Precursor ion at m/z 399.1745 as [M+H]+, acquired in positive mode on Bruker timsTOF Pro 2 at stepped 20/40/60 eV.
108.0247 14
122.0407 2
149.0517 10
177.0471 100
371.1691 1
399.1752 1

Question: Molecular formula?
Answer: C20H20F2N6O
Question: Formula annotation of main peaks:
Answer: 177.0471 C9H6FN2O+, 108.0247 C6H3FN+
Question: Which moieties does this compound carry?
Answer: amide; aniline nitrogen; benzene ring; aryl fluoride
Question: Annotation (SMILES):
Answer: Cc1nnnn1-c1ccc(C(=O)N2CCCN(c3ccccc3F)CC2)c(F)c1
